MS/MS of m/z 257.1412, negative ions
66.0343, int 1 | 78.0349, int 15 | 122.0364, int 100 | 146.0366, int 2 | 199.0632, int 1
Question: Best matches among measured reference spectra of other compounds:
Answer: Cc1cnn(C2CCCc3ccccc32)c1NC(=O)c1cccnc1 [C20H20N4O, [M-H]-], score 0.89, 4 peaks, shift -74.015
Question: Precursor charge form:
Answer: [M-H]-
Question: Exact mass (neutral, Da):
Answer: 258.1481
Question: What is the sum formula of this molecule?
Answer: C14H18N4O
Question: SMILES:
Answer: Cc1cc(NC(=O)c2cccnc2)n(C(C)(C)C)n1
Question: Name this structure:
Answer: N-(1-tert-butyl-3-methyl-1H-pyrazol-5-yl)pyridine-3-carboxamide
Question: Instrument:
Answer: Bruker timsTOF Pro 2
Question: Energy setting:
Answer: 60 eV
Question: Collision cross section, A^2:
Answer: 164.8
